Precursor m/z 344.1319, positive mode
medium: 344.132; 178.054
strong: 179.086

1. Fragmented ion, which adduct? [M+H]+
2. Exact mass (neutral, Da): 343.1242
3. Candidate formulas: C12H21N7OS2 (-0.8 ppm), C19H21NO3S (+1.2 ppm), C16H25NO3S2 (-8.6 ppm), C7H18F5N7OS (+9.5 ppm); 64 CHNOPSFCl formulas within 10 ppm
4. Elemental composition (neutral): C19H21NO3S
5. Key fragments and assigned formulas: 179.086 C14H11+, 178.054 C6H12NO3S+
6. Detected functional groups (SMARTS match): amide, sulfone, benzene ring
7. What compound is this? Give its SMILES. c1cccc2c1CN(C(=O)CS(=O)(=O)CCC)Cc1ccccc1-2
8. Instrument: Bruker timsTOF Pro 2
9. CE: 20 eV
10. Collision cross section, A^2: 180.4
